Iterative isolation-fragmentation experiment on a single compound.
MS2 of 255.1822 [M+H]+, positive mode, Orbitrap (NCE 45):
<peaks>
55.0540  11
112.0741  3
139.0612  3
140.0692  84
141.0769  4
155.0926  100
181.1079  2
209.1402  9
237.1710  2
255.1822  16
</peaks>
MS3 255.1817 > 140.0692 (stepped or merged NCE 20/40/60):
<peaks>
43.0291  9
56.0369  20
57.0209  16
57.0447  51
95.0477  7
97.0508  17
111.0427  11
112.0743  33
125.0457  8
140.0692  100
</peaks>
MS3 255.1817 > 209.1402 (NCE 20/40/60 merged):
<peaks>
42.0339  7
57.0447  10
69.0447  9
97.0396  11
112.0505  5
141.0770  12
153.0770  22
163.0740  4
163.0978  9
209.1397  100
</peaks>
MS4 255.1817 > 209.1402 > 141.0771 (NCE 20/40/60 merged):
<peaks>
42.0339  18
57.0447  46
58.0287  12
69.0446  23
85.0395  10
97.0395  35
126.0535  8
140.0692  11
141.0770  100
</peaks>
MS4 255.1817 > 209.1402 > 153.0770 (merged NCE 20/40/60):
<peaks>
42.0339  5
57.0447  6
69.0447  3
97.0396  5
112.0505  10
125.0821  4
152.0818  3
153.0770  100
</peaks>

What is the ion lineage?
C12H23N4O2+ -(C7H15O)-> C5H8N4O+
C12H23N4O2+ -(C2H6O)-> C10H17N4O+ -(C5H8)-> C5H9N4O+
C12H23N4O2+ -(C2H6O)-> C10H17N4O+ -(C4H8)-> C6H9N4O+
{"formula": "C12H22N4O2", "smiles": "C(CC)CC(CO)Nc1nc(NC)ncc1OC", "name": "Interferon receptor agonist"}
